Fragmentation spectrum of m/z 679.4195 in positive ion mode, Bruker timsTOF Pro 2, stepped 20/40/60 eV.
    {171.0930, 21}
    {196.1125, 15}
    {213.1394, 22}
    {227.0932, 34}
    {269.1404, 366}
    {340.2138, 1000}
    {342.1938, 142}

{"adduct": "[2M+H]+", "neutral_mass": "339.2059", "formula": "C19H25N5O", "fragments": "340.2138 C19H26N5O+, 269.1404 C15H17N4O+, 227.0932 C12H11N4O+", "smiles": "CC(C)n1cc(C(=O)N2CCc3c(CN4CCCC4)cccc32)nn1"}
